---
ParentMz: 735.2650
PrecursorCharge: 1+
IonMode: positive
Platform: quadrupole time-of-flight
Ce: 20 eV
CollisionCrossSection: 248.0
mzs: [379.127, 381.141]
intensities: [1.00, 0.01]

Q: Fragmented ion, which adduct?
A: [2M+Na]+
Q: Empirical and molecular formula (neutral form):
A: C19H20N2O5
Q: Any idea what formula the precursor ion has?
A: C38H40N4NaO10+
